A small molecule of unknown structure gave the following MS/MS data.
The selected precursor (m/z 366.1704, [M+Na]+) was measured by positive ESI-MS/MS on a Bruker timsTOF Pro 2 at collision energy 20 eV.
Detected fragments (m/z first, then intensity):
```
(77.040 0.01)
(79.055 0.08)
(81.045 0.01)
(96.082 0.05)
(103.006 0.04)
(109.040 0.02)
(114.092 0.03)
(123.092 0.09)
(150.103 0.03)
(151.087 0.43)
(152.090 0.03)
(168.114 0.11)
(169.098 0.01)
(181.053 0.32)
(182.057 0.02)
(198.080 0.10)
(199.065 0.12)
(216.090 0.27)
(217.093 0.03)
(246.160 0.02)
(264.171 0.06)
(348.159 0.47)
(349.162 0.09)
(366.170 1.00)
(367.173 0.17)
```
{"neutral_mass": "343.1808", "precursor_ion": "C18H22FN5NaO+", "fragments": "348.159 C18H20FN5Na+; 216.090 C10H12FN3Na+; 199.065 C10H9FN2Na+; 151.087 C8H11N2O+; 123.092 C7H11N2+", "neutral_losses": "H2O (water) to 348.159", "formula": "C18H22FN5O", "rdbe": "10", "groups": "amide; tertiary amine; pyridine; pyrrolidine; pyrimidine", "smiles": "Cc1cncc(C(=O)N(C)CC2CC(F)CN2Cc2cncnc2)c1"}
